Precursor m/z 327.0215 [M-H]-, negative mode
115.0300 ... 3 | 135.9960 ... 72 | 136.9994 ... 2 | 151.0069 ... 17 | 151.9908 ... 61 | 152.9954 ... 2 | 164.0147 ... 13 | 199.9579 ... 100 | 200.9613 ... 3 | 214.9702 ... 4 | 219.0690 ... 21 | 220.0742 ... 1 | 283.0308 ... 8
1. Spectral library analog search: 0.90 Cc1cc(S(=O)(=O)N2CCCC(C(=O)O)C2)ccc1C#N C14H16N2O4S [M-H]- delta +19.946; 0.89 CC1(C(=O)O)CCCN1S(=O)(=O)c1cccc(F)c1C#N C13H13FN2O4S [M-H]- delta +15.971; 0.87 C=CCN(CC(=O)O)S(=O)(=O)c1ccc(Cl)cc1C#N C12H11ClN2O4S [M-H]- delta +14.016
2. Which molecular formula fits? C13H13ClN2O4S
3. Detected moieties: carboxylic acid; nitrile; sulfonamide; benzene ring; pyrrolidine; aryl chloride
4. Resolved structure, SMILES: OC(=O)C1CN(S(=O)(=O)c2ccc(C#N)c(Cl)c2)CC1C
5. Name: rac-(3R,4R)-1-(3-chloro-4-cyanobenzenesulfonyl)-4-methylpyrrolidine-3-carboxylic acid
6. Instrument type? Bruker timsTOF Pro 2
7. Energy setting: 40 eV
8. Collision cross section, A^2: 168.5
